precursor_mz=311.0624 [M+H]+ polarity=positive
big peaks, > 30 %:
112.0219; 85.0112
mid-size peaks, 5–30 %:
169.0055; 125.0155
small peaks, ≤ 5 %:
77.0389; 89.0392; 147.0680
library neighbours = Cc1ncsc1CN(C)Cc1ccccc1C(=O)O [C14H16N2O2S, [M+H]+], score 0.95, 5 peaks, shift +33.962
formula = C14H15ClN2O2S
fragments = 169.0055 C8H6ClO2+; 125.0155 C7H6Cl+; 112.0219 C5H6NS+
rdbe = 8
smiles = CN(Cc1scnc1C)Cc1c(Cl)cccc1C(=O)O
instrument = Bruker timsTOF Pro 2
collision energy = 60 eV
ccs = 164.6
